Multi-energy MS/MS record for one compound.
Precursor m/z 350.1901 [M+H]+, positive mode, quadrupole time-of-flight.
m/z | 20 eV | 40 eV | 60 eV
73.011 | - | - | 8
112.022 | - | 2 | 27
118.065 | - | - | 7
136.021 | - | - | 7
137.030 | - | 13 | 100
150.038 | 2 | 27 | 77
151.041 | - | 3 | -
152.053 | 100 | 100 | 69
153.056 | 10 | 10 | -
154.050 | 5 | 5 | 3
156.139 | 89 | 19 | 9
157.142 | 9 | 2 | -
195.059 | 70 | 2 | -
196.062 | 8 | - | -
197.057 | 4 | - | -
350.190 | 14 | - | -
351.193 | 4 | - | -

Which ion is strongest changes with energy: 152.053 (C8H10NS+) at the low end, 137.030 (C7H7NS+) at the high end.
What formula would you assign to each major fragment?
195.059 C9H11N2OS+, 156.139 C9H18NO+, 152.053 C8H10NS+, 150.038 C8H8NS+, 137.030 C7H7NS+, 112.022 C5H6NS+
Provide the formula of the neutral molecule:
C18H27N3O2S
Structure, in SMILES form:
Cc1cnc(C(NC(=O)N2CCC(C3CCCO3)CC2)C2CC2)s1
